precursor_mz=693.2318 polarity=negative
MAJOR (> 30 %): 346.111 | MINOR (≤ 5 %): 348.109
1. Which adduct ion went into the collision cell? [2M-H]-
2. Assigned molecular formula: C18H21NO4S
3. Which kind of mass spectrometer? Bruker timsTOF Pro 2
4. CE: 20 eV
5. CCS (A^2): 253.6
